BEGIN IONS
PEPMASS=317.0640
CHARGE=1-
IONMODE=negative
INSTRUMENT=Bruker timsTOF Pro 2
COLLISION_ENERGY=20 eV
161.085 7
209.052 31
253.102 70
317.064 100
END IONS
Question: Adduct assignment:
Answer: [M-H]-
Question: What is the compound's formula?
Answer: C12H18N2O4S2
Question: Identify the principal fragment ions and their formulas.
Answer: 209.052 C10H11NO2S-
Question: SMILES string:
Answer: CN(C)S(=O)(=O)c1ccc(S(=O)(=O)NCC2CC2)cc1
Question: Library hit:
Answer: N4-(cyclopropylmethyl)-N1,N1-dimethylbenzene-1,4-disulfonamide
